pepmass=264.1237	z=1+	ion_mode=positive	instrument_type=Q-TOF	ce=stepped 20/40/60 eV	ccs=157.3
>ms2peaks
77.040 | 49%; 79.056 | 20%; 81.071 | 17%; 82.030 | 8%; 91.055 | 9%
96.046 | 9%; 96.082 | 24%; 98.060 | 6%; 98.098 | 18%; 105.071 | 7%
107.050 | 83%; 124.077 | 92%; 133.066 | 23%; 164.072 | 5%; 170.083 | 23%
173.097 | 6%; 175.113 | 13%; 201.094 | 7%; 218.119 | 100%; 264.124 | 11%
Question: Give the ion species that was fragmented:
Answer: [M+H]+
Question: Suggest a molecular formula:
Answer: C14H17NO4
Question: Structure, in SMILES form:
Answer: O=C(O)C(=O)N1CCCC(COc2ccccc2)C1
